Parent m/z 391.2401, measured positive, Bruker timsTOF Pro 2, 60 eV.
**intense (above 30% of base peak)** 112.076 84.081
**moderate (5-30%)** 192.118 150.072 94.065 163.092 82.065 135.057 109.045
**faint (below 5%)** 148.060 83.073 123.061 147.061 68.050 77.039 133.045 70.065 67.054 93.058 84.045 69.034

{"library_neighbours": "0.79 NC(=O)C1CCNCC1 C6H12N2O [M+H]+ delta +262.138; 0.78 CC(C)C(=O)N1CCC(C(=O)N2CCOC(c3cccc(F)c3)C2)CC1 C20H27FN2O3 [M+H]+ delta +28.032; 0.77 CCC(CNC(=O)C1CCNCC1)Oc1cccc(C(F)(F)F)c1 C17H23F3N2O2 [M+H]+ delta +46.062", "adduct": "[M+H]+", "candidate_formulas": "C22H31FN2O3 (+2.4 ppm), C12H29F3N8O3 (+3.5 ppm), C18H35F4O2P (+4.5 ppm), C22H31F5 (-4.5 ppm), C30H30 (-4.9 ppm); 46 CHNOPSFCl formulas within 10 ppm", "formula": "C22H31FN2O3", "fragments": "192.118 C12H15FN+, 163.092 C11H12F+, 150.072 C9H9FN+, 112.076 C6H10NO+, 109.045 C7H6F+, 94.065 C6H8N+, 84.081 C5H10N+, 82.065 C5H8N+", "smiles": "c1ccc(F)cc1CC1(O)CCN(C(=O)C2CCN(C(=O)C(C)C)CC2)CC1"}
